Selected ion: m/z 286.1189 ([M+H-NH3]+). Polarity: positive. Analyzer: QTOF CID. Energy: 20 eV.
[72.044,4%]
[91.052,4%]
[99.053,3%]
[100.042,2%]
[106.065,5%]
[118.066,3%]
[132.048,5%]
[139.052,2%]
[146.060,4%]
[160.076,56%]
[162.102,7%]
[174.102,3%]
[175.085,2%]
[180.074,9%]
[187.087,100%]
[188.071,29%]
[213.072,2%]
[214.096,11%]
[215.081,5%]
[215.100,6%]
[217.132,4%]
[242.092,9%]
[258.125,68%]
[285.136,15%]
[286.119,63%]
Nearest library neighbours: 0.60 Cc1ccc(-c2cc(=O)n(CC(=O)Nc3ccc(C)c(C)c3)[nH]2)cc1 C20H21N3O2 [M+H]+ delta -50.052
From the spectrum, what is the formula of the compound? C15H18N4O3
Fragment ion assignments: 258.125 C14H16N3O2+; 242.092 C13H12N3O2+; 188.071 C11H10NO2+; 187.087 C11H11N2O+; 160.076 C10H10NO+
Annotated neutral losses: CO (carbon monoxide) to 258.125
Groups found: amide; primary amine; benzene ring
Candidate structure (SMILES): Cc1cc(NC(=O)CN(C)C(=O)C(N)c2ccccc2)no1
